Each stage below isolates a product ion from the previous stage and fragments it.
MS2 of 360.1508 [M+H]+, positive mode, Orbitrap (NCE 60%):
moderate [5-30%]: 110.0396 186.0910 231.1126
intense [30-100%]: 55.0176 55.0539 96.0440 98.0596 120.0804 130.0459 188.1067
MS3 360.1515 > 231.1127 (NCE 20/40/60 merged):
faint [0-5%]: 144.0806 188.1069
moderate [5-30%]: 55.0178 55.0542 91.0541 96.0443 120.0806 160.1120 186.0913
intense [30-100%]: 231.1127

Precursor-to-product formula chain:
C19H20F2N3O2+ -(C6H5F2N)-> C13H15N2O2+
Question: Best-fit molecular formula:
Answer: C19H19F2N3O2
Question: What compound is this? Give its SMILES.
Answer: Cc1ccc(N2CC(CNC(=O)Nc3c(F)cccc3F)CC2=O)cc1
